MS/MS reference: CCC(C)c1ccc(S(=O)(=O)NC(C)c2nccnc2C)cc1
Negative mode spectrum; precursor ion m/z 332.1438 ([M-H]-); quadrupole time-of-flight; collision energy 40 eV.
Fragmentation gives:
S >30%: 212.0747 [C10H14NO2S-]
M 5-30%: 148.1128	197.0626 [C10H13O2S-]
W <5%: 182.0261	183.0352 [C8H9NO2S-]
Ion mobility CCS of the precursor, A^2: 181.3
